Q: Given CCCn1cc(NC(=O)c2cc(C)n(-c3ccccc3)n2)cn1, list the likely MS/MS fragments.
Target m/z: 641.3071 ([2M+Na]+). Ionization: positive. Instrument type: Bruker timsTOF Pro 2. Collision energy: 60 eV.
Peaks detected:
strong (>30%): 140.1084 332.1482 [C17H19N5NaO+]
medium (5-30%): 95.0854 123.1043 185.0710 [C11H9N2O+] 186.0791 [C9H8N5+]
weak (<5%): 103.1203
